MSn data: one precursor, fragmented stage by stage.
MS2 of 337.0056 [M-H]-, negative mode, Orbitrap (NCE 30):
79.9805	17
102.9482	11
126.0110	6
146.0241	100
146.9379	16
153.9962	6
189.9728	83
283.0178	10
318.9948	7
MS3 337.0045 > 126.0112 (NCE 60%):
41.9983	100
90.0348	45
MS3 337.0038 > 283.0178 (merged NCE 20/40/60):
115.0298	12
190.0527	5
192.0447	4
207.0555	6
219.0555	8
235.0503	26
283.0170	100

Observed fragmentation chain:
C14H10ClN2O4S- -(C8H5NO4S)-> C6H5ClN-
C14H10ClN2O4S- -(ClH3O)-> C14H7N2O3S-
Q: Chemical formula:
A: C14H11ClN2O4S
Q: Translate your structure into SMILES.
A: NS(=O)(=O)c1cc(C2(O)NC(=O)c3ccccc32)ccc1Cl
Q: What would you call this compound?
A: chlorthalidone
